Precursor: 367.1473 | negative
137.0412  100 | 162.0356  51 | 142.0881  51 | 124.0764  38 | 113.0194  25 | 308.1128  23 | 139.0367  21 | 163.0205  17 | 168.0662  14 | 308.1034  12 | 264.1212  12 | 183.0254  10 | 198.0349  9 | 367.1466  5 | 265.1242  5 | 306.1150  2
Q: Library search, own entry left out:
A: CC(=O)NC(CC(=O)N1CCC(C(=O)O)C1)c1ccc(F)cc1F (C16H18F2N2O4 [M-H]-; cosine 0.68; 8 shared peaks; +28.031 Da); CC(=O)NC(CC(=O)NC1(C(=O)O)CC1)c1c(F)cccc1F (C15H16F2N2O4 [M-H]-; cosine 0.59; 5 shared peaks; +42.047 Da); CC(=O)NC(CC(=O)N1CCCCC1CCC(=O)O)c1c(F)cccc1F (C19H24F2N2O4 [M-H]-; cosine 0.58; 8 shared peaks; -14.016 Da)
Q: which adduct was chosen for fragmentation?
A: [M-H]-
Q: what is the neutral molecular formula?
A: C18H22F2N2O4
Q: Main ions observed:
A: 162.0356 C9H5FNO-, 142.0881 C7H12NO2-, 124.0764 C7H10NO-
Q: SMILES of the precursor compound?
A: C1(NC(=O)CC(NC(C)=O)c2ccc(F)cc2F)CCC(C(=O)O)CC1
Q: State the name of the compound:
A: 4-[3-(2,4-difluorophenyl)-3-acetamidopropanamido]cyclohexane-1-carboxylic acid
Q: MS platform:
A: Bruker timsTOF Pro 2
Q: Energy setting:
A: 40 eV
Q: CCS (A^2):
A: 192.9
